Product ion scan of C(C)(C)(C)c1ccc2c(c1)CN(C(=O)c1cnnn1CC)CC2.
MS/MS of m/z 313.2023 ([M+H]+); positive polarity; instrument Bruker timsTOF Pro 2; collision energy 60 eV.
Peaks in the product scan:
105.070 : 58
115.055 : 149
117.058 : 50
117.071 : 50
128.063 : 37
129.070 : 70
130.066 : 186
131.074 : 91
131.087 : 80
132.081 : 79
142.066 : 125
143.086 : 46
146.108 : 42
156.082 : 91
158.097 : 306
170.097 : 97
171.105 : 64
172.113 : 1000
186.129 : 129
188.144 : 203
